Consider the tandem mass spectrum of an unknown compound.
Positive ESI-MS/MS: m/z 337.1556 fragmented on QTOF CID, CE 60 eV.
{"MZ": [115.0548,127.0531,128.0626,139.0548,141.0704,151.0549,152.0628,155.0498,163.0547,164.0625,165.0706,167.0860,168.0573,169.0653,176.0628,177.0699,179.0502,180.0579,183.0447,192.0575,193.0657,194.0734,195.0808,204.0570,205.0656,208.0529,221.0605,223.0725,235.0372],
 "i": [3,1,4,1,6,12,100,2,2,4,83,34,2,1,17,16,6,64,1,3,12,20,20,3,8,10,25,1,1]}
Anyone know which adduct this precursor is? [M+H]+. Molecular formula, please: C20H20N2O3. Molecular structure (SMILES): COc1ccccc1-c1cccc2cc(C(=O)N3CCNCC3)oc12.
